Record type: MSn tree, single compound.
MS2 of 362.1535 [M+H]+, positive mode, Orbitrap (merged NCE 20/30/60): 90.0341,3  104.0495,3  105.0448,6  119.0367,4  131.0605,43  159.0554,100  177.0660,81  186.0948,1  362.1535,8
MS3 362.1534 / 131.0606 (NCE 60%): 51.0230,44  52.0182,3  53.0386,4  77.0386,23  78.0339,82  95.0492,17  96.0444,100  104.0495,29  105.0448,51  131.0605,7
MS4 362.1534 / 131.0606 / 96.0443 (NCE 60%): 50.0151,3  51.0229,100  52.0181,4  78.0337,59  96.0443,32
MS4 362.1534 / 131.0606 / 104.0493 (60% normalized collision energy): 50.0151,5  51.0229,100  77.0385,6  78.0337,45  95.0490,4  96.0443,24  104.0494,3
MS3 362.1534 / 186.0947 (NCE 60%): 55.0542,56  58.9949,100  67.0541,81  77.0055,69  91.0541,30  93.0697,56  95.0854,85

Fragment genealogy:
C18H24N3O3S+, minus C10H17NO3S gives C8H7N2+, minus CHN gives C7H6N+
C18H24N3O3S+, minus C9H8N2O2 gives C9H16NOS+
What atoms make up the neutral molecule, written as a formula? C18H23N3O3S
What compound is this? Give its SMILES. Cc1nc(C(=O)N2CCS(=O)(=O)C3(CCCCC3)C2)c2ccccn12
